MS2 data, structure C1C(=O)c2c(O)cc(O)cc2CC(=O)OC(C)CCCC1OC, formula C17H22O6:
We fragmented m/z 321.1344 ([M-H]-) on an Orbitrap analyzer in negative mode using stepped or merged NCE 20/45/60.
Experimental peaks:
mz	rel_int	Annotation
81.035	6
105.035	5
123.045	11
137.061	4
147.009	3
149.024	8
161.024	8
162.032	3
175.040	5
190.027	26
191.035	3
201.128	4
203.035	4
204.042	8
215.035	17
230.058	9
245.082	4	C14H13O4-
245.118	8	C15H17O3-
289.107	100	C16H17O5-
321.132	64
